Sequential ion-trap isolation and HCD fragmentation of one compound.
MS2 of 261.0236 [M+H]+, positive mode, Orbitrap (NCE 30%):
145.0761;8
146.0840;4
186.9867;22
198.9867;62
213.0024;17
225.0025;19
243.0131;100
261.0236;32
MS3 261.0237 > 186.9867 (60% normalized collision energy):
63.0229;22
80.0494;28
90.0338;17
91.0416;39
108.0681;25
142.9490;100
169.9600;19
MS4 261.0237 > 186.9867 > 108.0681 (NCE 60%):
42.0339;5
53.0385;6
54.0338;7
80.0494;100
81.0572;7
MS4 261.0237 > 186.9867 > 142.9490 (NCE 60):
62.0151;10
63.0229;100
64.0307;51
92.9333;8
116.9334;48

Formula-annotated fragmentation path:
C9H14BrN2O2+ -(C3H6O2)-> C6H8BrN2+ -(Br)-> C6H8N2+
C9H14BrN2O2+ -(C3H6O2)-> C6H8BrN2+ -(CH4N2)-> C5H4Br+
formula	C9H13BrN2O2
smiles	Cc1nc(NC(CO)CO)ccc1Br
